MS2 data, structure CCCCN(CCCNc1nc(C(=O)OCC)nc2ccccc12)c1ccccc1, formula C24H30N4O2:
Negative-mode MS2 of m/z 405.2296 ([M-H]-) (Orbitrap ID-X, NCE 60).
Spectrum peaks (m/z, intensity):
92.050 4
117.045 12
142.040 6
144.056 100
146.097 6
148.112 17
333.207 2
